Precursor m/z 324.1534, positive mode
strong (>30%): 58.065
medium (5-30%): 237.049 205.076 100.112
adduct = [M+H]+
formula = C19H21N3S
name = Cyamemazine
smiles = CC(CN(C)C)CN1c2ccccc2Sc2ccc(C#N)cc21
instrument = Orbitrap ID-X
collision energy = NCE 60
